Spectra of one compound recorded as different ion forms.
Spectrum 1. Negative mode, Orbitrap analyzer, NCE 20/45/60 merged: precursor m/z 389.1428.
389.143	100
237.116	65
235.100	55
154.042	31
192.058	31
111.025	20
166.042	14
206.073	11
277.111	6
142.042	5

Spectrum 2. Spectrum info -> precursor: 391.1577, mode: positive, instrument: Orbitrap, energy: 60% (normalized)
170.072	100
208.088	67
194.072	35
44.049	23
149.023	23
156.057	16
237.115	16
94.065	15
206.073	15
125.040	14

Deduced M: 390.1501 from 389.1428 as [M-H]-, 390.1504 from 391.1577 as [M+H]+.
FORMULA: C19H20F2N4O3
FRAGMENTS: from the [M-H]- precursor, 237.116 C11H14FN4O-; 235.100 C11H12FN4O-; 192.058 C9H7FN3O-; 154.042 C6H5FN3O-; 111.025 C6H4FO-
SMILES: Cc1nc(N2CC3CN(C(=O)COc4ccccc4F)CC3C2)[nH]c(=O)c1F
